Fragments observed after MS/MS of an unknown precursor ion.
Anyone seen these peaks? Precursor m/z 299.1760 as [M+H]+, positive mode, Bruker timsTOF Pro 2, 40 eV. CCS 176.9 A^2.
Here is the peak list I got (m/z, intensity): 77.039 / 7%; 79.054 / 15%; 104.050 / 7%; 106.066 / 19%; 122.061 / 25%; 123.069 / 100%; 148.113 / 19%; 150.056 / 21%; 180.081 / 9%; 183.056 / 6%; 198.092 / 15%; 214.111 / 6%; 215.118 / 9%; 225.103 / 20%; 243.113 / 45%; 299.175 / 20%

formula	C18H22N2O2
smiles	CCCCN(C(=O)c1cc(CC)[nH]c(=O)c1)c1ccccc1
